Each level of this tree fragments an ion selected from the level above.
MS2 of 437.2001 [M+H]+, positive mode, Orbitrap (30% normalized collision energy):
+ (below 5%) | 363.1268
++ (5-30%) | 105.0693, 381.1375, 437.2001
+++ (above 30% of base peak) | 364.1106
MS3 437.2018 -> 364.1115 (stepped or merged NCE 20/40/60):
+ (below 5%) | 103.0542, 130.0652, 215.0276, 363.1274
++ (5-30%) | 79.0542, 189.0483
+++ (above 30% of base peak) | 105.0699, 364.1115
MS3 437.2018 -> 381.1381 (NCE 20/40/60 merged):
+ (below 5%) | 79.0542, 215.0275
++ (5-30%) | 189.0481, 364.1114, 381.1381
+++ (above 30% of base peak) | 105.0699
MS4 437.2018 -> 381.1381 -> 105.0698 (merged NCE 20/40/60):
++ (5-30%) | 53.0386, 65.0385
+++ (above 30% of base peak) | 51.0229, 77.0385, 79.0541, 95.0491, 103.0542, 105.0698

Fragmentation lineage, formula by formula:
C24H29N4O2S+ -(C4H11N)-> C20H18N3O2S+
C24H29N4O2S+ -(C4H8)-> C20H21N4O2S+ -(C12H12N4O2S)-> C8H9+
Q: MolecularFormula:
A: C24H28N4O2S
Q: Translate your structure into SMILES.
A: Cc1ccc(CNC(=O)c2ccc(-n3ccnc3SCC(=O)NC(C)(C)C)cc2)cc1
